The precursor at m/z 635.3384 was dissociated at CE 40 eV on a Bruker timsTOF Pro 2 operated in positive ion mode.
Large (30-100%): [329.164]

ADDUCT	[2M+Na]+
FORMULA	C17H23FN2O2
FRAGMENTS	329.164 C17H23FN2NaO2+
RDBE	7
